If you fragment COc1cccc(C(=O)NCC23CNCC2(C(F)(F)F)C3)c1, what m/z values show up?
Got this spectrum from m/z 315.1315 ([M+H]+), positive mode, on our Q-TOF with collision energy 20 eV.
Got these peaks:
strong (>30%): 135.0447 [C8H7O2+] 315.1322 [C15H18F3N2O2+]
medium (5-30%): 152.0713 [C8H10NO2+] 164.0688 [C7H9F3N+] 297.1218 [C15H16F3N2O+]
weak (<5%): 144.0627 277.1149 [C15H15F2N2O+]
CCS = 169.3
